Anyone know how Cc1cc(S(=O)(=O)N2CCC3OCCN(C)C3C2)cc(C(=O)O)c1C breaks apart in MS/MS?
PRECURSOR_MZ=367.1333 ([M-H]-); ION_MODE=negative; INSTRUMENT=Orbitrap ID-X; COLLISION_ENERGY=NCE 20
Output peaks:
mz,intensity,formula
169.032,42,C8H9O2S-
219.080,504,C8H15N2O3S-
323.143,674,C16H23N2O3S-
367.133,999,C17H23N2O5S-
